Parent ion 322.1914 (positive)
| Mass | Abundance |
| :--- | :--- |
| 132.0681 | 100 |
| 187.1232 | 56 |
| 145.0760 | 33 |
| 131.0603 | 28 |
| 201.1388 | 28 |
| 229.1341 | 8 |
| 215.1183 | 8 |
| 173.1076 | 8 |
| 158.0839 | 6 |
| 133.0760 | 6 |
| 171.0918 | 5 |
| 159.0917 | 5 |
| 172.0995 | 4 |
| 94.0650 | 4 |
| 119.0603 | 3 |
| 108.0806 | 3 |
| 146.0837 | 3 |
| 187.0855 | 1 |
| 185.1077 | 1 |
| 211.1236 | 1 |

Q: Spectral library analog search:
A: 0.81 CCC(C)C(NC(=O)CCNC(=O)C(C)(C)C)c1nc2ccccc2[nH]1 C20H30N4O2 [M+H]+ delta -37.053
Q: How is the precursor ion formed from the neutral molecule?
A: [M+H-H2O]+
Q: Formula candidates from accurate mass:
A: C20H25N3O2 (0.0 ppm), C11H27FN7O2P (-0.3 ppm), C12H29N5O4S (+2.0 ppm); 14 CHNOPSFCl formulas within 5 ppm
Q: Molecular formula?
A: C20H25N3O2
Q: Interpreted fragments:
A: 201.1388 C13H17N2+, 187.1232 C12H15N2+, 145.0760 C9H9N2+, 132.0681 C8H8N2+, 131.0603 C8H7N2+
Q: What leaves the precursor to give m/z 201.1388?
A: C7H7NO
Q: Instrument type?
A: Orbitrap ID-X
Q: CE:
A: NCE 60%
